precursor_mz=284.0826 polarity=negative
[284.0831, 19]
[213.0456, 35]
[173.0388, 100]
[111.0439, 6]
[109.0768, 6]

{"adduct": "[M-H]-", "neutral_mass": "285.0896", "candidate_formulas": "C10H15N5O3S (+1.1 ppm), C8H20N3O4PS (-4.7 ppm), C7H13F2N5O5 (+4.9 ppm); 32 CHNOPSFCl formulas within 10 ppm", "formula": "C10H15N5O3S", "precursor_ion": "C10H14N5O3S-", "fragments": "173.0388 C6H9N2O2S-; 109.0768 C6H9N2-", "groups": "sulfonamide; imidazole", "smiles": "CCc1nc(NS(=O)(=O)c2cn(C(C)C)cn2)no1", "instrument": "Bruker timsTOF Pro 2", "collision_energy": "20 eV", "ccs": "170.6"}
